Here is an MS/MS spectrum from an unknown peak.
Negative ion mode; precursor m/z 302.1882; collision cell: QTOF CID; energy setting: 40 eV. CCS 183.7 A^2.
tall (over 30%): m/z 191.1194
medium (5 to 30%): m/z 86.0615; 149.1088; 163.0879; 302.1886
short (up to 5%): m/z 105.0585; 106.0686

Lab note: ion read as [M-H]-, so M = 302.1882 + 1.0073 = 303.1955 Da.
10 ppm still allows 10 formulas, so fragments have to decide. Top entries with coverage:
C17H25N3O2 +2.6 ppm, 98%
C12H26ClN7 +5.5 ppm, 84%
C10H22FN9O +7.7 ppm, 98%
Tie-break: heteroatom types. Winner C17H25N3O2 (+2.6 ppm, RDBE 7); runner-up C10H22FN9O needs more element kinds.
Main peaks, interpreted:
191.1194 C11H15N2O-, loss of C6H9NO
163.0879 C9H11N2O-, loss of C8H13NO
149.1088 C9H13N2-, loss of C8H11NO2
86.0615 C4H8NO-, loss of C13H16N2O
Spectrum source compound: CCN(Cc1cccc(NC(=O)C2CCCCN2)c1)C(C)=O, C17H25N3O2.
